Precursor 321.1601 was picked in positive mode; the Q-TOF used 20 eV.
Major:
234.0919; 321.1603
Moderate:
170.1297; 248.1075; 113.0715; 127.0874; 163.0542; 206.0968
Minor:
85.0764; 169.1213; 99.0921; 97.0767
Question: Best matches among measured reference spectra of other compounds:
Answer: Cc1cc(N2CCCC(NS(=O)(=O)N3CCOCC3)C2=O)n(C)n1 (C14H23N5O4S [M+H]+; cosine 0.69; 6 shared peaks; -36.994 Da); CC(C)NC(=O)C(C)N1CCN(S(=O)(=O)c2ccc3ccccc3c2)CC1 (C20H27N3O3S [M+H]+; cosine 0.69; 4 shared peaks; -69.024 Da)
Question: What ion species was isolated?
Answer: [M+H]+
Question: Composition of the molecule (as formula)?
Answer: C12H24N4O4S
Question: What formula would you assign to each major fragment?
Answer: 248.1075 C9H18N3O3S+; 234.0919 C8H16N3O3S+; 206.0968 C7H16N3O2S+; 170.1297 C8H16N3O+; 163.0542 C5H11N2O2S+; 127.0874 C6H11N2O+; 113.0715 C5H9N2O+
Question: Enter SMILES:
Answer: CCNC(=O)CN1CCN(S(=O)(=O)N2CCOCC2)CC1
